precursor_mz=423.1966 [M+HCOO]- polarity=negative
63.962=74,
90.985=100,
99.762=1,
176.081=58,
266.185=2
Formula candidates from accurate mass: C20H30N2O3S (+1.8 ppm), C18H32FO5P (+3.3 ppm), C13H27FN8O2S (+5.9 ppm); 60 CHNOPSFCl formulas within 10 ppm. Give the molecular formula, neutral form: C20H30N2O3S. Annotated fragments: 90.985 C2H3O2S-; 63.962 O2S-. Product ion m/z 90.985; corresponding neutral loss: C19H28N2O3. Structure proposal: CC1(C)CCN(C(=O)NCC2CCCC2c2ccccc2)CCS1(=O)=O. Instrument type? Bruker timsTOF Pro 2. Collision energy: 60 eV. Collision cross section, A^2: 211.9.
